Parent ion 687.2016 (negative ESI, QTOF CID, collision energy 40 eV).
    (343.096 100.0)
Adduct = [2M-H]-
Formula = C17H17ClN4O2
